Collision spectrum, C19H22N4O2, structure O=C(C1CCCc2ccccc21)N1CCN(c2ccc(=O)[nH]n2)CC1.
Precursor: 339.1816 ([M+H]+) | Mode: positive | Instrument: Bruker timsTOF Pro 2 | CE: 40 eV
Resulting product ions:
strong (>30%): 131.086 181.109
medium (5-30%): 91.055 138.067
weak (<5%): 129.070 136.087 164.082
